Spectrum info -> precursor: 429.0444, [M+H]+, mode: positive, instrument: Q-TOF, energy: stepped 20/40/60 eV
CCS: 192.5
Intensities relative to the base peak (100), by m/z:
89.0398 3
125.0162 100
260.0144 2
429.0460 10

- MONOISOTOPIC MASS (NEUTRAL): 428.0364
- Which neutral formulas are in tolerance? C19H14Cl2N6S (-1.5 ppm), C18H18Cl2N2O4S (+1.6 ppm), C16H11F3N4O5S (-7.2 ppm); 340 CHNOPSFCl formulas within 10 ppm
- Molecular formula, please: C18H18Cl2N2O4S
- Compound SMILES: Clc1ccccc1S(=O)(=O)N1CCOC(C(=O)NCc2ccc(Cl)cc2)C1
